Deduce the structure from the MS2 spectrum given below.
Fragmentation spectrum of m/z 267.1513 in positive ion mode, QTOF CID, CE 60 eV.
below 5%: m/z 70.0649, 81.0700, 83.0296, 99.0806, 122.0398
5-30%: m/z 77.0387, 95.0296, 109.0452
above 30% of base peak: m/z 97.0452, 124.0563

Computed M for [M+H]+: 267.1513 - 1.0073 = 266.1440
10 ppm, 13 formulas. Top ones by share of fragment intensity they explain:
C7H19FN8S +1.1 ppm, 46%
C14H19FN2O2 +3.6 ppm, 100%
C7H16F2N8O +9.4 ppm, 76%
C9H17F3N6 -10.0 ppm, 46%
Preferred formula C14H19FN2O2 -- +3.6 ppm, RDBE 6, strongest fragment support.
Fragment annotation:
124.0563 C7H7FN+, loss of C7H13NO2
109.0452 C7H6F+, loss of C7H14N2O2; fluorobenzyl
97.0452 C6H6F+, loss of C8H14N2O2
95.0296 C6H4F+, loss of C8H16N2O2
77.0387 C6H5+, loss of C8H15FN2O2; phenyl
Fragment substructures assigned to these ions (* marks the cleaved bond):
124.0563 *NC(*)c1ccc(F)cc1
109.0452 *C(*)c1ccc(F)cc1
97.0452 *c1ccc(F)cc1
95.0296 *c1ccc(F)cc1
We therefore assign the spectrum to CC(NC(C(N)=O)c1ccc(F)cc1)C1CCCO1, a compound of formula C14H19FN2O2.
